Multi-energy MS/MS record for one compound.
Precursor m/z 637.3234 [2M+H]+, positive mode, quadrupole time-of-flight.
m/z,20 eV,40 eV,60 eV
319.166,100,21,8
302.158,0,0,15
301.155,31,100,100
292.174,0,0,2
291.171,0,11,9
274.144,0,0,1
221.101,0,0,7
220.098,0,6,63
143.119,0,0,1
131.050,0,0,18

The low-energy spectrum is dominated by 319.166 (C17H23N2O4+), the high-energy spectrum by 301.155 (C17H21N2O3+).
- Proposed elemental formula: C17H22N2O4
- Structure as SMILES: CC(C)C1C(=O)NCCN1C(=O)CCc1ccc(C(=O)O)cc1
- Identify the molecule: 4-{3-oxo-3-[3-oxo-2-(propan-2-yl)piperazin-1-yl]propyl}benzoic acid
